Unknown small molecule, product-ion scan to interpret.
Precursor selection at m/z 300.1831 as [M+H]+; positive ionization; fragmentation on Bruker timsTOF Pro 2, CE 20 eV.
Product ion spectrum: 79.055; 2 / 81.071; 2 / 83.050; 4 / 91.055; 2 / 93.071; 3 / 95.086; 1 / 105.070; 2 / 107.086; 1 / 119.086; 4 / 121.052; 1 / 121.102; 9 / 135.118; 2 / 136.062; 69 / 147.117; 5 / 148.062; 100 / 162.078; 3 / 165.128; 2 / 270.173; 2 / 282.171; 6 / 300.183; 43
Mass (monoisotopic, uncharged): 299.1746. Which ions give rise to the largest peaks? 148.062 C6H6N5+; 136.062 C5H6N5+; 121.102 C9H13+. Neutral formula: C16H21N5O. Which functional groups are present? aniline nitrogen. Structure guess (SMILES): c1cn2cnnc2c(N2CC3(CCC3)C2C2CCOCC2)n1. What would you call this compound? 1-(oxan-4-yl)-2-{[1,2,4]triazolo[4,3-a]pyrazin-8-yl}-2-azaspiro[3.3]heptane.
